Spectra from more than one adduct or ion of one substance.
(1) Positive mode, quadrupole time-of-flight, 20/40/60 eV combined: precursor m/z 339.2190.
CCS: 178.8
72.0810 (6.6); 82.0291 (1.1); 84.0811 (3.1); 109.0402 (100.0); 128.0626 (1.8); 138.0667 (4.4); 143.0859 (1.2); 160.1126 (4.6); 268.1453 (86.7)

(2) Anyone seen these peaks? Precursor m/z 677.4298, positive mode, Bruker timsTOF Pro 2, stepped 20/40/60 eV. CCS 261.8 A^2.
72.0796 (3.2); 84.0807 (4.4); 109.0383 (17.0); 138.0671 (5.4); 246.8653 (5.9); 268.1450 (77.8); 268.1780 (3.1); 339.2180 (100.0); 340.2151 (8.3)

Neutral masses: 338.2117 from 339.2190 as [M+H]+, 338.2113 from 677.4298 as [2M+H]+.
Formula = C20H26N4O
Fragments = from the [2M+H]+ precursor, 339.2180 C20H27N4O+; 268.1450 C16H18N3O+; 138.0671 C6H8N3O+; 109.0383 C5H5N2O+; 84.0807 C5H10N+
Smiles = Cc1[nH]ncc1C(=O)N1CCC(c2ccccc2)(N2CCCC2)CC1
